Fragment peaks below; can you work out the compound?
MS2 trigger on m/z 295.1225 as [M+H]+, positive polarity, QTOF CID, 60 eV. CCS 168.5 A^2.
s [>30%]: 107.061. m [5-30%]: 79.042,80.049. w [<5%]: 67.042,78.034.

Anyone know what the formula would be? C13H18N4O2S
Resolved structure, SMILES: c1(N(C)S(=O)(=O)c2c(C)nn(CC)c2C)cccnc1
